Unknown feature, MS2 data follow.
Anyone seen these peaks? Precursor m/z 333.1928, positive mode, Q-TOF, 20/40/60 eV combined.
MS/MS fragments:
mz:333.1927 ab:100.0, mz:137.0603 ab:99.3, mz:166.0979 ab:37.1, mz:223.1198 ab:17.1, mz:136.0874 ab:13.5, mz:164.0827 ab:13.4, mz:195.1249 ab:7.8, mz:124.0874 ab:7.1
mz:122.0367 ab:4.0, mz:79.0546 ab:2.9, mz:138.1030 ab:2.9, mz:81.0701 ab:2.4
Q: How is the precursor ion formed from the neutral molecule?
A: [M+H]+
Q: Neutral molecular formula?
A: C17H24N4O3
Q: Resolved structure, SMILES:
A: [nH]1nc(C)nc1C1CCOC1CN(C)C(=O)c1oc(CC)cc1C
